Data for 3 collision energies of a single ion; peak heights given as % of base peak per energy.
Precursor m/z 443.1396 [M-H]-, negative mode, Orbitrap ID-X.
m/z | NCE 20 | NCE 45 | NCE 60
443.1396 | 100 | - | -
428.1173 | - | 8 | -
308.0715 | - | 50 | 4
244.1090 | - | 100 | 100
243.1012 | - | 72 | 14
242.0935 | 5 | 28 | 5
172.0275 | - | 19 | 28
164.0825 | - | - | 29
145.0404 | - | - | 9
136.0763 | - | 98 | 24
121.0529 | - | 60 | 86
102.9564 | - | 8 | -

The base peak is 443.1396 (C21H23N4O5S-) when the collision energy is low and 244.1090 (C13H14N3O2-) when it is high.
{"fragments": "244.1090 C13H14N3O2-; 242.0935 C13H12N3O2-; 164.0825 C8H10N3O-; 136.0763 C8H10NO-", "formula": "C21H24N4O5S", "smiles": "COc1ccc(NS(=O)(=O)c2cc(-c3[nH]ncc3C(=O)N3CCCC3)oc2C)c(C)c1", "name": "N-(4-METHOXY-2-METHYLPHENYL)-2-METHYL-5-[4-(PYRROLIDINE-1-CARBONYL)-1H-PYRAZOL-5-YL]FURAN-3-SULFONAMIDE"}
